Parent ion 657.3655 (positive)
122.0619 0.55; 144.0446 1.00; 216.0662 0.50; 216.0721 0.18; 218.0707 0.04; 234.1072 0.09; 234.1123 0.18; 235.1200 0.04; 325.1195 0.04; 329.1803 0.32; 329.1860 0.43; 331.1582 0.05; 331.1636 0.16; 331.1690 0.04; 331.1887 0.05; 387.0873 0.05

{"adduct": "[2M+H]+", "formula": "C19H24N2O3", "fragments": "329.1860 C19H25N2O3+, 234.1123 C13H16NO3+, 216.0662 C12H10NO3+, 144.0446 C9H6NO+, 122.0619 C7H8NO+", "smiles": "COc1cc2c(cc1OC)CCN(C(=O)c1ccc(C)n1C)CC2", "instrument": "Bruker timsTOF Pro 2", "collision_energy": "40 eV", "ccs": "250.6"}
